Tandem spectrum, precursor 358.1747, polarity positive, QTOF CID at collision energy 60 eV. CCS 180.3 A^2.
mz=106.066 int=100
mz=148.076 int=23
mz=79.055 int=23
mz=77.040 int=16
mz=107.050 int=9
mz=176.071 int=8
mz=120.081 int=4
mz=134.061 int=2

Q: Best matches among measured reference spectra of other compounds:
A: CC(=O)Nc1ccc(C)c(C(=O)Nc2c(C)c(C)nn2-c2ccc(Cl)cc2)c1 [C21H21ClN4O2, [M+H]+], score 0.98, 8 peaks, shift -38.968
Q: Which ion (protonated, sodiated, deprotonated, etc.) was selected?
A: [M+H]+
Q: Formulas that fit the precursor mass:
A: C17H22F3N3O2 (+2.8 ppm), C15H33ClNO2PS (+4.5 ppm), C13H29FN3O3PS (+6.4 ppm); 53 CHNOPSFCl formulas within 10 ppm
Q: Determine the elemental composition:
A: C17H22F3N3O2
Q: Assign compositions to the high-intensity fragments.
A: 176.071 C10H10NO2+
Q: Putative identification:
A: 5-acetamido-2-methyl-N-{[1-(2,2,2-trifluoroethyl)pyrrolidin-3-yl]methyl}benzamide
Q: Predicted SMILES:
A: CC(=O)Nc1ccc(C)c(C(=O)NCC2CCN(CC(F)(F)F)C2)c1
